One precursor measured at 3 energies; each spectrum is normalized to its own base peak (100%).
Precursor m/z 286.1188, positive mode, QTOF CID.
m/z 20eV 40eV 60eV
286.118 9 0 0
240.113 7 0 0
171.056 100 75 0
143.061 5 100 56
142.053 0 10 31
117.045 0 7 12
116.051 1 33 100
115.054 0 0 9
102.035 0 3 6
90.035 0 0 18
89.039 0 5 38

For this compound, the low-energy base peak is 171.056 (C10H7N2O+) and the high-energy base peak is 116.051 (C8H6N+).
Precursor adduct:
[M+H]+
Peak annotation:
171.056 C10H7N2O+; 143.061 C9H7N2+; 142.053 C9H6N2+; 116.051 C8H6N+; 90.035 C6H4N+; 89.039 C7H5+
Formula:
C15H15N3O3
Structure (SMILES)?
O=C(O)C1CCCN1C(=O)c1cccc(-n2cccn2)c1
Compound:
1-[3-(1H-pyrazol-1-yl)benzoyl]pyrrolidine-2-carboxylic acid
